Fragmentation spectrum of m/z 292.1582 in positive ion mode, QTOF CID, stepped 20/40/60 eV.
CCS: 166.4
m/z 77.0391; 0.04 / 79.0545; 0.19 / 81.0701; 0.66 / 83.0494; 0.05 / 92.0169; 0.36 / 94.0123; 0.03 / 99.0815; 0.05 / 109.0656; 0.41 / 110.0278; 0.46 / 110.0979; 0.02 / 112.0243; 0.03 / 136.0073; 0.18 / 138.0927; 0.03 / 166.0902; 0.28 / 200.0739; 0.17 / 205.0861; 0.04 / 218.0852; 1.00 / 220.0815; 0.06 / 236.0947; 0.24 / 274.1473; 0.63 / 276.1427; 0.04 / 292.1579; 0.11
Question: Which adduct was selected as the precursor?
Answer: [M+H]+
Question: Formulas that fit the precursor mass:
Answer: C12H23FN3O2P (-0.9 ppm), C13H23ClFN3O (-1.5 ppm), C13H25NO4S (+1.7 ppm), C13H26ClN3S (-9.2 ppm); 16 CHNOPSFCl formulas within 10 ppm
Question: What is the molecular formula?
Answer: C13H25NO4S
Question: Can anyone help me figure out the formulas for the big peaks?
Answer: 274.1473 C13H24NO3S+, 236.0947 C9H18NO4S+, 218.0852 C9H16NO3S+, 166.0902 C6H16NO2S+, 110.0278 C2H8NO2S+, 109.0656 C7H9O+, 92.0169 C2H6NOS+, 81.0701 C6H9+
Question: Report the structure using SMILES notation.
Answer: CC(C)(C)S(=O)(=O)CCNC(=O)C1(O)CCCCC1
Question: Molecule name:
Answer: 1-hydroxy-N-[2-(2-methylpropane-2-sulfonyl)ethyl]cyclohexane-1-carboxamide
